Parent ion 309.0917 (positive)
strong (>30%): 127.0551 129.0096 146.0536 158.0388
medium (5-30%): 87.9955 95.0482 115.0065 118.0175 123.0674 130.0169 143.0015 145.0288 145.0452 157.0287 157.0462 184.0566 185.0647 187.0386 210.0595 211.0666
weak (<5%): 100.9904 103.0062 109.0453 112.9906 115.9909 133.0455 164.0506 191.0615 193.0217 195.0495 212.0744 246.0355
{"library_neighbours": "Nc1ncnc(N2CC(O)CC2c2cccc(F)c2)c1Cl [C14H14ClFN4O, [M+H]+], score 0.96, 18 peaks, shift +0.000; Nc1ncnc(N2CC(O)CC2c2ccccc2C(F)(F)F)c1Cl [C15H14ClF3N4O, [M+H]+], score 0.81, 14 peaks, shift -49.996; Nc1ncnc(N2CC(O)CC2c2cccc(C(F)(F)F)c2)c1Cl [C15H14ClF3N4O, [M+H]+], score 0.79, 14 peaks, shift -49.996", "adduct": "[M+H]+", "formula": "C14H14ClFN4O", "fragments": "187.0386 C6H8ClN4O+; 146.0536 C10H7F+; 130.0169 C4H5ClN3+", "groups": "alcohol, benzene ring, pyrrolidine, pyrimidine, aryl fluoride, aryl chloride", "smiles": "Nc1ncnc(N2CC(O)CC2c2ccc(F)cc2)c1Cl", "name": "1-(6-amino-5-chloropyrimidin-4-yl)-5-(4-fluorophenyl)pyrrolidin-3-ol", "instrument": "Bruker timsTOF Pro 2", "collision_energy": "60 eV", "ccs": "168.3"}
